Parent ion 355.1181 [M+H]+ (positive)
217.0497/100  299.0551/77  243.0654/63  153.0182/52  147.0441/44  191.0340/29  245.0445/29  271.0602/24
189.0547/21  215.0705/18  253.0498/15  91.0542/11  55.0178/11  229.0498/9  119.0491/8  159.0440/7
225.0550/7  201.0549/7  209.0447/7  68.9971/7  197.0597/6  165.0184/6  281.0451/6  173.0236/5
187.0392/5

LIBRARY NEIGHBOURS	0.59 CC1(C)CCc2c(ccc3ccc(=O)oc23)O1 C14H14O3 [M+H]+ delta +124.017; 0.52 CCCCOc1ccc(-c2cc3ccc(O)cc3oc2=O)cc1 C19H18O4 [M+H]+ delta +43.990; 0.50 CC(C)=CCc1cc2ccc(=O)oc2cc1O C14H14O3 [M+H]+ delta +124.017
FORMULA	C20H18O6
FRAGMENTS	299.0551 C16H11O6+, 271.0602 C15H11O5+, 253.0498 C15H9O4+, 243.0654 C14H11O4+, 159.0440 C10H7O2+, 153.0182 C7H5O4+, 119.0491 C8H7O+, 91.0542 C7H7+
CLASS	Phenylpropanoids and polyketides / Isoflavonoids
NP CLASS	Shikimates and Phenylpropanoids > Isoflavonoids
NAME	Licoisoflavone A
SMILES	CC(C)=CCc1c(O)ccc(-c2coc3cc(O)cc(O)c3c2=O)c1O
REPORTED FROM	Lupinus albus, Sophora moorcroftiana, Lupinus angustifolius, Glycyrrhiza uralensis, among others
INSTRUMENT	Orbitrap ID-X
COLLISION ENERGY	NCE 60%
